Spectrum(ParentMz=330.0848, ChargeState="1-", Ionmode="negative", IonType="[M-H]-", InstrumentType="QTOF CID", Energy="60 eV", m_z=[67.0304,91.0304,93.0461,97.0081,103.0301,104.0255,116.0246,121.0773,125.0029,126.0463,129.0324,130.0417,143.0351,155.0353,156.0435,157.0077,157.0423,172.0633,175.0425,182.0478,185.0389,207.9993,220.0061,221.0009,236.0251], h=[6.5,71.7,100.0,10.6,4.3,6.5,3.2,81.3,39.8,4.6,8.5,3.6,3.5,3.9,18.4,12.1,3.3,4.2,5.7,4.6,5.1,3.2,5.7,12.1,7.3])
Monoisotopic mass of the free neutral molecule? 331.0915. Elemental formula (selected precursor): C12H14F2N5O2S-. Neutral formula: C12H15F2N5O2S. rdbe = 7. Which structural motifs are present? sulfonamide, pyrazole. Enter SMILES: Cn1cc(NS(=O)(=O)c2cnn(C3CCC3)c2)c(C(F)F)n1.
